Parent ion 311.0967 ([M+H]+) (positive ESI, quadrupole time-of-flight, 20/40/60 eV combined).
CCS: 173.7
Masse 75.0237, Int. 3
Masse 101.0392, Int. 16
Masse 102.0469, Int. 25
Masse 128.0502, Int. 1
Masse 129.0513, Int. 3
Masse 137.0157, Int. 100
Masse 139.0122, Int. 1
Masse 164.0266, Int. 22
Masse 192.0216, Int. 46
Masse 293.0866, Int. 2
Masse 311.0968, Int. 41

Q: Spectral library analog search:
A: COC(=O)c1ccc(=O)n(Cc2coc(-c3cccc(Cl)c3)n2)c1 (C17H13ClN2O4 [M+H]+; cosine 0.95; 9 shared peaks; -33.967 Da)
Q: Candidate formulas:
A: C15H16ClFN2O2 (+3.2 ppm), C13H12F2N4O3 (+5.4 ppm), C9H15FN4O7 (-9.8 ppm); 60 CHNOPSFCl formulas within 10 ppm
Q: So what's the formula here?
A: C15H16ClFN2O2
Q: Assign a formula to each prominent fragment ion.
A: 192.0216 C10H7ClNO+; 164.0266 C9H7ClN+; 101.0392 C5H6FO+
Q: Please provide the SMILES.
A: OCC1CC(F)CN1Cc1coc(-c2cccc(Cl)c2)n1
